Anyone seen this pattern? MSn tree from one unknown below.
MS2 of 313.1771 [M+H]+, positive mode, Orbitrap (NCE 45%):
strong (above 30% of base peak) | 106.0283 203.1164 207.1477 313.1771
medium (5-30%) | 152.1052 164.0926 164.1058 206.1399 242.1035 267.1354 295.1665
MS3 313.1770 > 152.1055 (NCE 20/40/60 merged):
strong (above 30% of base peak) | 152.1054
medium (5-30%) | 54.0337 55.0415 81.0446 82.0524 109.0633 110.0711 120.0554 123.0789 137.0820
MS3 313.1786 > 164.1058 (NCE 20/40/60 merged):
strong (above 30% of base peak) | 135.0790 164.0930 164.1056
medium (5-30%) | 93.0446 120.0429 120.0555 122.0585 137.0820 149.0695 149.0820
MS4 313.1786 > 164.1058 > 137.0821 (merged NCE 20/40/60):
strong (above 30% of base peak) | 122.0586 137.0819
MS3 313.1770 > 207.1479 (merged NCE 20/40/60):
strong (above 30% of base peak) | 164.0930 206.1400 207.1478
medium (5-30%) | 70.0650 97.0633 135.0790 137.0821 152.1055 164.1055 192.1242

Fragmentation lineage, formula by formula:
C16H21N6O+ -(C9H9N2O)-> C7H12N4+
C16H21N6O+ -(C8H9N2O)-> C8H12N4+ -(C2H3)-> C6H9N4+
C16H21N6O+ -(C6H4NO)-> C10H17N5+
Identify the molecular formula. C16H20N6O. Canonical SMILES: CN(C)c1nc(N2CCCC2)ncc1NC(=O)c1cccnc1.
